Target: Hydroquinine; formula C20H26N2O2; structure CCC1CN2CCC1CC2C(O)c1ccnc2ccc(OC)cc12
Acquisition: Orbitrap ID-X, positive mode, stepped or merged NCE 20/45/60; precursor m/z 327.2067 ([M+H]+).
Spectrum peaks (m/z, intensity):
m/z (Th),intensity
55.0540,18.4
110.0963,3.6
160.0757,8.0
172.0758,9.0
184.0758,5.7
186.0914,6.3
198.0915,3.6
227.1181,3.9
253.1337,3.3
309.1965,12.1
327.2069,100.0
